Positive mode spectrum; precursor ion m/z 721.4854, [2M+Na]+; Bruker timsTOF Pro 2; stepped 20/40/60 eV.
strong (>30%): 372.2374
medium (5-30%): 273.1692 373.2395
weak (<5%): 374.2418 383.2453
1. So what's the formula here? C18H31N5O2
2. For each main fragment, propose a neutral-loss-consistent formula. 372.2374 C18H31N5NaO2+; 273.1692 C13H22N4NaO+
3. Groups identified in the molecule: amide, urea, piperidine, pyrazole
4. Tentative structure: CC(C)CNC(=O)N1CCCC(C(=O)NCc2ccn(C(C)C)n2)C1
